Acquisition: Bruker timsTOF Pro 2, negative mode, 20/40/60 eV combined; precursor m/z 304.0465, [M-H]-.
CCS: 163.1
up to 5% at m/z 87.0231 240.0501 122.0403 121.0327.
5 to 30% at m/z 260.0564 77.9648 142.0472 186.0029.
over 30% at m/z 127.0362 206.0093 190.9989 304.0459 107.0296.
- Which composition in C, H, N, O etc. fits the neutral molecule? C12H13F2NO4S
- Inferred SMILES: Cc1cc(F)c(S(=O)(=O)NC2CC(C(=O)O)C2)cc1F
